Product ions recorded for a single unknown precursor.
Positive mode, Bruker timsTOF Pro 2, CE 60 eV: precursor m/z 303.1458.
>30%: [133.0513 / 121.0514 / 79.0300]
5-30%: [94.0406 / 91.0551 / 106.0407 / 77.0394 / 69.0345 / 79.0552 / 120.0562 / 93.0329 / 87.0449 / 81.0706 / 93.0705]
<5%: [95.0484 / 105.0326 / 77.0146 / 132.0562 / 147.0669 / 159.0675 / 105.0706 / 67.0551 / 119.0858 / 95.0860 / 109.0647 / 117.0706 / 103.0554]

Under [M+H]+, neutral M equals 303.1458 - 1.0073 = 302.1385 Da.
Filtering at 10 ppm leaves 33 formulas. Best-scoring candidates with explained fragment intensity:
C15H18N4O3 +2.1 ppm, 100%
C9H19N8O2P +5.5 ppm, 99%
C10H16F2N8O -9.9 ppm, 97%
With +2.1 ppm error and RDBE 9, C15H18N4O3 fits the fragments better than the alternatives.
Assigned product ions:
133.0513 C6H5N4+, loss of C9H14O3
121.0514 C5H5N4+, loss of C10H14O3
106.0407 C5H4N3+, loss of C10H15NO3
94.0406 C4H4N3+, loss of C11H15NO3
91.0551 C7H7+, loss of C8H12N4O3
79.0300 C4H3N2+, loss of C11H16N2O3
77.0394 C6H5+, loss of C9H14N4O3
The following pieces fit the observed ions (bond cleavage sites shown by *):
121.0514 *N(*)c1ncncc1C#N
106.0407 *c1ncncc1C#N
79.0300 *c1cncnc1*
The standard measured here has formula C15H18N4O3 and structure C1CN(c2ncncc2C#N)CCC1C1CCC(C(=O)O)O1.
